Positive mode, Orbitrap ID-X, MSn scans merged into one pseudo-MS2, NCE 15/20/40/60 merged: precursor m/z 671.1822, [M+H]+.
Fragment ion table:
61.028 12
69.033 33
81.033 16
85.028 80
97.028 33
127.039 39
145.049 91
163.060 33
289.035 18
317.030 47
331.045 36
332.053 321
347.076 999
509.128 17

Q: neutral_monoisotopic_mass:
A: 670.1745
Q: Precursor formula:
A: C29H35O18+
Q: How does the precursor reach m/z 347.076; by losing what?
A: C12H20O10
Q: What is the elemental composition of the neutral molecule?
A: C29H34O18
Q: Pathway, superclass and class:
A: Shikimates and Phenylpropanoids / Flavonoids / Flavonols
Q: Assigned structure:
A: COc1cc(-c2oc3cc(O)c(OC)c(O)c3c(=O)c2OC2OC(COC3OC(CO)C(O)C(O)C3O)C(O)C(O)C2O)ccc1O
Q: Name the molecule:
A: Spinacetin 3-gentiobioside
